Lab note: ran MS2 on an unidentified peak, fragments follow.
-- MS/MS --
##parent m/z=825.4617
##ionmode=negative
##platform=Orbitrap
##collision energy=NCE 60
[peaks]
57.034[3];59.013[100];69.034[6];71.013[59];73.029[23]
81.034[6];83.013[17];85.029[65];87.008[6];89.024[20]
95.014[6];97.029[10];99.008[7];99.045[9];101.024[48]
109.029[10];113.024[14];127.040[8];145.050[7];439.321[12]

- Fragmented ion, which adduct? [M+HCOO]-
- What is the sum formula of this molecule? C42H68O13
- Top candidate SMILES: CC1OC(OC2CCC3(C)C(CCC4(C)C3C=CC35OCC6(CCC(C)(C)CC63)C(O)CC45C)C2(C)CO)C(O)C(OC2OC(CO)C(O)C(O)C2O)C1O
- Which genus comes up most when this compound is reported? Bupleurum
